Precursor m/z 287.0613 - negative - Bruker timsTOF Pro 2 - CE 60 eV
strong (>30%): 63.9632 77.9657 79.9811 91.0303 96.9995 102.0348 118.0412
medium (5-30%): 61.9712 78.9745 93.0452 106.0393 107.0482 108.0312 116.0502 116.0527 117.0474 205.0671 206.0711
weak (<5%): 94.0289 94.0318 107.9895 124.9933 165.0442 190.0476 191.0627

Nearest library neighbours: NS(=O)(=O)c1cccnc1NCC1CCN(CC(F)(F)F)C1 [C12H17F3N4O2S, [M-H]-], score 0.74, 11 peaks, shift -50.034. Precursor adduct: [M-H]-. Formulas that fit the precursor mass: C13H12N4O2S (+1.7 ppm), C10H19ClFO4P (-2.7 ppm), C12H14ClFN2O3 (+3.0 ppm), C8H12F4N4OS (+6.2 ppm), C20H13Cl (-6.9 ppm); 48 CHNOPSFCl formulas within 10 ppm. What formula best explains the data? C13H12N4O2S. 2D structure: C(Nc1ncccc1S(N)(=O)=O)c1ccc(C#N)cc1.
